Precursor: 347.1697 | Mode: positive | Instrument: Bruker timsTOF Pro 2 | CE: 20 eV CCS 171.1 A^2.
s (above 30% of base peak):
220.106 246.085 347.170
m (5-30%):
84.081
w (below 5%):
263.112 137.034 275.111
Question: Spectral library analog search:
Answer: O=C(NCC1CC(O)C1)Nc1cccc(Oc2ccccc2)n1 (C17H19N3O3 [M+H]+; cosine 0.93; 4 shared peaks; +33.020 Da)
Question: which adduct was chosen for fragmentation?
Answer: [M+H]+
Question: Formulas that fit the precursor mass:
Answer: C19H29Cl2F (-1.8 ppm), C15H21F3N4O2 (+2.2 ppm), C13H27FO9 (-4.3 ppm), C11H28Cl2N6O2 (-7.7 ppm), C14H29Cl2FN2O2 (+9.9 ppm); 59 CHNOPSFCl formulas within 10 ppm
Question: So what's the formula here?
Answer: C15H21F3N4O2
Question: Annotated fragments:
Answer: 246.085 C10H11F3N3O+, 220.106 C9H13F3N3+, 84.081 C5H10N+
Question: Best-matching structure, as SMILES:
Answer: O=C(NC1CCOCC1)N1CCC(n2ccc(C(F)(F)F)n2)CC1
